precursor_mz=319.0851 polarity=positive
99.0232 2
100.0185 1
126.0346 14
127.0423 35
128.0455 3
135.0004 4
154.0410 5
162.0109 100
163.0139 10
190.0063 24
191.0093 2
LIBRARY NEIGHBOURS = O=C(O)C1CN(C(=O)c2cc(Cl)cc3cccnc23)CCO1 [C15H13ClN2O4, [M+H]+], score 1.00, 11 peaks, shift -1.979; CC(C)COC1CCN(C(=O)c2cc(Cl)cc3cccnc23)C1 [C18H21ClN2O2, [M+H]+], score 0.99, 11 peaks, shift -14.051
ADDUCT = [M+H]+
CANDIDATE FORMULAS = C16H15ClN2O3 (+2.2 ppm), C14H11F5N2O (-4.2 ppm), C8H19ClN4O5S (+4.3 ppm), C10H15F4N2O3P (+6.9 ppm); 77 CHNOPSFCl formulas within 10 ppm
FORMULA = C16H15ClN2O3
SMILES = c1(Cl)cc(C(=O)N2CCCC(C(=O)O)C2)c2ncccc2c1
NAME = 1-(6-chloroquinoline-8-carbonyl)piperidine-3-carboxylic acid
INSTRUMENT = Bruker timsTOF Pro 2
COLLISION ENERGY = 60 eV
CCS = 167.7
